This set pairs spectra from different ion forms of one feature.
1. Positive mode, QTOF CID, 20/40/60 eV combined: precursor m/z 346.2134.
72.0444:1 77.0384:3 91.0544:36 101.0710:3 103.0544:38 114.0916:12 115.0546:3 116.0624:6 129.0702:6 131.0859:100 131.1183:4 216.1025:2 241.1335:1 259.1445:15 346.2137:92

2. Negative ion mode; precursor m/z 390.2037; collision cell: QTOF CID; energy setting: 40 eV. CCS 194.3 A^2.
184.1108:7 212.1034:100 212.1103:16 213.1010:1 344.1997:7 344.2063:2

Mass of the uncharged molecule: 345.2061 from 346.2134 as [M+H]+, 345.2055 from 390.2037 as [M+HCOO]-.
FORMULA	C19H27N3O3
FRAGMENTS	from the [M+H]+ precursor, 259.1445 C15H19N2O2+, 131.0859 C10H11+, 114.0916 C6H12NO+, 103.0544 C8H7+, 91.0544 C7H7+
SMILES	C1(C(=O)NCC(=O)NCCN2CCOCC2)(c2ccccc2)CCC1
NAME	N-[2-(morpholin-4-yl)ethyl]-2-[(1-phenylcyclobutyl)formamido]acetamide
